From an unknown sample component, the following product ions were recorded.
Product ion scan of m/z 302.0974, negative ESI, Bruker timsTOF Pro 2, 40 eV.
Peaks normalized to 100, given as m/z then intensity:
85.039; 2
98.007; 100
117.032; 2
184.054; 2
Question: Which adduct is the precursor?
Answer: [M-H]-
Question: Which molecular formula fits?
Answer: C15H17N3O2S
Question: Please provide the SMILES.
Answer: Cc1ncc(C(=O)NCCNC(=O)Cc2ccccc2)s1
